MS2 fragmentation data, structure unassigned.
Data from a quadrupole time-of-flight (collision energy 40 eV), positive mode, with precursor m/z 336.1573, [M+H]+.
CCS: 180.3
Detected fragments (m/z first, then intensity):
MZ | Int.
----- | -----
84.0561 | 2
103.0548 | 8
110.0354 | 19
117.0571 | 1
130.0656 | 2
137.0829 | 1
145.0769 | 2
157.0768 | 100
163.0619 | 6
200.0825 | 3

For [M+H]+ the neutral molecule weighs 336.1573 - 1.0073 = 335.1500.
46 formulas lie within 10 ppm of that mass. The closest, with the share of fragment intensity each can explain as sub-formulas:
C17H17N7O +1.7 ppm, 99%
C14H18FN7O2 -1.7 ppm, 100%
C15H22N5O2P -3.2 ppm, 99%
C16H22ClN5O -3.8 ppm, 99%
Tie-break: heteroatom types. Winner C17H17N7O (+1.7 ppm, RDBE 13); runner-up C14H18FN7O2 needs more element kinds.
Fragment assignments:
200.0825 C11H10N3O+, loss of C6H8N4
163.0619 C7H7N4O+, loss of C10H11N3
157.0768 C10H9N2+, loss of C7H9N5O
110.0354 C4H4N3O+, loss of C13H14N4
Cleaved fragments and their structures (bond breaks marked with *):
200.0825 *C(=O)NCc1ncc(-c2ccccc2)[nH]1
163.0619 *C(=O)Nc1ccn(CCC#N)n1
157.0768 *Cc1ncc(-c2ccccc2)[nH]1
110.0354 *C(=O)Nc1ccn(*)n1
The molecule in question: 1-[1-(2-cyanoethyl)-1H-pyrazol-3-yl]-3-[(5-phenyl-1H-imidazol-2-yl)methyl]urea (C17H17N7O), SMILES C(CC#N)n1ccc(NC(=O)NCc2ncc(-c3ccccc3)[nH]2)n1.
